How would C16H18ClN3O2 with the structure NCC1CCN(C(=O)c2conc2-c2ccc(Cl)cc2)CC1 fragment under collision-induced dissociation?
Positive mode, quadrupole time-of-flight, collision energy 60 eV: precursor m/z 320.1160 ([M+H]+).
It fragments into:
>30%	98.0977 [C6H12N+] 111.0007 [C6H4Cl+] 123.0004 150.0114 [C8H5ClN+] 178.0058 [C9H5ClNO+]
5-30%	74.0160 [C6H2+] 75.0238 [C6H3+] 99.0011 114.0349 [C8H4N+] 115.0411 [C8H5N+]
<5%	123.9949 129.0121
Ion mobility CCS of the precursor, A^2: 171.6
